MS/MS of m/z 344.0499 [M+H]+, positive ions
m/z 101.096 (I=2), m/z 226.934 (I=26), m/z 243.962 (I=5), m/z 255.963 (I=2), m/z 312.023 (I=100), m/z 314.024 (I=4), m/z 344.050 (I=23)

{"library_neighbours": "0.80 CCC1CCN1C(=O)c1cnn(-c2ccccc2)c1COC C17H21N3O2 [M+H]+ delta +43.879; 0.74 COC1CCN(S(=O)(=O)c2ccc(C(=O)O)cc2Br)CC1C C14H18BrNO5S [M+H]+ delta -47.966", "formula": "C14H18BrNO4", "precursor_ion": "C14H19BrNO4+", "fragments": "312.023 C13H15BrNO3+; 243.962 C8H7BrNO3+; 226.934 C8H4BrO3+", "neutral_losses": "CH4O (methanol) to 312.023", "smiles": "COCC(NC(=O)c1cc(Br)cc(C(=O)O)c1)C(C)C", "instrument": "Bruker timsTOF Pro 2", "collision_energy": "20 eV", "ccs": "173.6"}
